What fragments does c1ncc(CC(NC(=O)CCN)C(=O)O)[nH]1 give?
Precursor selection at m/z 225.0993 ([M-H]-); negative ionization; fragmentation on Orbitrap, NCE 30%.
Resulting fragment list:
Abundant [over 30%]:
110.0721 [C5H8N3-] 154.0620 [C6H8N3O2-]
Less abundant [5 to 30%]:
163.0986 [C8H11N4-] 127.0512 [C5H7N2O2-] 137.0354 [C6H5N2O2-] 88.0401 [C3H6NO2-]
Low abundance [up to 5%]:
225.0992 [C9H13N4O3-] 93.0456 [C5H5N2-] 81.0455 [C4H5N2-] 67.0297 [C3H3N2-]
